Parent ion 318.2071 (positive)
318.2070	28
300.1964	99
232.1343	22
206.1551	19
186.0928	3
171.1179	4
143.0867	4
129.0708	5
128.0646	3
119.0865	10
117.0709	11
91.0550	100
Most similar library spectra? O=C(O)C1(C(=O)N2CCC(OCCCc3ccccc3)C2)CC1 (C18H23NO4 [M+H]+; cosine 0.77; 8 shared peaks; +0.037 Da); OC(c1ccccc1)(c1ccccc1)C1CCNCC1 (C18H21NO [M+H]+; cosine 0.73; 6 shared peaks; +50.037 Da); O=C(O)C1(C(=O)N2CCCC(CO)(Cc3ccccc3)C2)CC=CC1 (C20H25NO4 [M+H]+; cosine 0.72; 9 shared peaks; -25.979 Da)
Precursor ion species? [M+H]+
Formula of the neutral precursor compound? C19H27NO3
So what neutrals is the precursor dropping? H2O (water) to 300.1964
Hallmark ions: 91.0550 = benzyl/tropylium
How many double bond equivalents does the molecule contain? 7
Compound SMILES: O=C(CC1(CO)CC1)N1CCC(OCCCc2ccccc2)C1
MS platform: Bruker timsTOF Pro 2
Which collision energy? stepped 20/40/60 eV
Collision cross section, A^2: 176.6
